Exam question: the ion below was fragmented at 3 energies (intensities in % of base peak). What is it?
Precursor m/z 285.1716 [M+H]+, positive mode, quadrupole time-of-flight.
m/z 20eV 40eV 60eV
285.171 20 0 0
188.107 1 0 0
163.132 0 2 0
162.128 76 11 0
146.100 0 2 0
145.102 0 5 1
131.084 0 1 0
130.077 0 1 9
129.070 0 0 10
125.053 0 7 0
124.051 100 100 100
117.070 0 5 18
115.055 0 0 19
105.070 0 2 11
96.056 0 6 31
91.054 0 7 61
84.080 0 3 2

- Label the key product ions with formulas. 162.128 C11H16N+; 129.070 C10H9+; 124.051 C5H6N3O+; 117.070 C9H9+; 115.055 C9H7+; 105.070 C8H9+; 96.056 C4H6N3+; 91.054 C7H7+
- Formula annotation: C16H20N4O
- Assigned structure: Cn1nccc1NC(=O)N1CCC(c2ccccc2)CC1
- Identified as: N-(1-methyl-1H-pyrazol-5-yl)-4-phenylpiperidine-1-carboxamide
